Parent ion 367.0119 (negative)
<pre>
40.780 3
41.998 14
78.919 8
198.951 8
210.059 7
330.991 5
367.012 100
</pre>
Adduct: [M-H]-. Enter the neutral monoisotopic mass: 368.0194. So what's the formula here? C15H17BrN2O2S. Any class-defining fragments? 78.919 = bromide; 41.998 = cyanate. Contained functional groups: amide; alcohol; pyridine; thiophene; aryl bromide. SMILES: O=C(NCCC(CCO)c1cccs1)c1cncc(Br)c1. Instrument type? Orbitrap ID-X. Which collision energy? NCE 20.
